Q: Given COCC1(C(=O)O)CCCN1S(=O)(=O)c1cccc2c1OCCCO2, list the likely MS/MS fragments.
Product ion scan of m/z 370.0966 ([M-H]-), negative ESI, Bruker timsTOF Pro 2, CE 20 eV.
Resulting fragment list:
149.061:8[C9H9O2-] 213.022:100[C9H9O4S-] 253.041:47 294.080:15[C14H16NO4S-] 370.096:58[C16H20NO7S-]
CCS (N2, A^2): 175.4
